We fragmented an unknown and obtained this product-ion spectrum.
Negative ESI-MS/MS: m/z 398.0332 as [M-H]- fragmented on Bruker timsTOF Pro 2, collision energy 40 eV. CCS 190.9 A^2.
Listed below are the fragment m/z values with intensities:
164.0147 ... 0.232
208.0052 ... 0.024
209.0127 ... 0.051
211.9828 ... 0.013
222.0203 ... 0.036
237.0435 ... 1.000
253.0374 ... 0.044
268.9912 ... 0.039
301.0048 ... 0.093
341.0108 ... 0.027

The [M-H]- assignment implies a neutral mass of 398.0332 + 1.0073 = 399.0405 Da.
Elemental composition C14H14ClN5O5S (+0.1 ppm, RDBE 10), picked from 205 formulas within 10 ppm.
So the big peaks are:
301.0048 C11H10ClN2O4S-, loss of C3H3N3O
237.0435 C11H10ClN2O2-, loss of C3H3N3O3S
209.0127 C9H6ClN2O2-, loss of C5H7N3O3S
Matched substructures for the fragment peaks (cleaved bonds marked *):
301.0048 *S(=O)(=O)c1cnc2c(Cl)c(C(=O)OCC)n(C)c2c1
237.0435 *c1cnc2c(Cl)c(C(=O)OCC)n(C)c2c1
209.0127 *OC(=O)c1c(Cl)c2ncc(*)cc2n1C
The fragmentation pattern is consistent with CCOC(=O)c1c(Cl)c2ncc(S(=O)(=O)Nc3nonc3C)cc2n1C, formula C14H14ClN5O5S.
